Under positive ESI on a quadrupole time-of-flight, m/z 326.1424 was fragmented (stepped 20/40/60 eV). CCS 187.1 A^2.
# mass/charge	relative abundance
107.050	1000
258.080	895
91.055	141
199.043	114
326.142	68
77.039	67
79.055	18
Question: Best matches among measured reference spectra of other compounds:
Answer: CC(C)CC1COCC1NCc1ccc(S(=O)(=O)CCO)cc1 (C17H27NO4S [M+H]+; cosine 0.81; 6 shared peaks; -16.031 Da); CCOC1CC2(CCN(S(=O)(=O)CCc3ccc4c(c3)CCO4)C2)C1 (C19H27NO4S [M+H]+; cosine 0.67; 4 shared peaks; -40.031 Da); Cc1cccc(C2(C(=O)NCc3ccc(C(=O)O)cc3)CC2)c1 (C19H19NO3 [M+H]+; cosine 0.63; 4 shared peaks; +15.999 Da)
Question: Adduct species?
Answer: [M+H]+
Question: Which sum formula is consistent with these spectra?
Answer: C16H23NO4S
Question: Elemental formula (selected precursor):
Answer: C16H24NO4S+
Question: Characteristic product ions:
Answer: 91.055 = benzyl/tropylium; 77.039 = phenyl
Question: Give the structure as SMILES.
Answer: C1C(NCc2ccc(S(=O)(=O)CCO)cc2)COC12CCC2
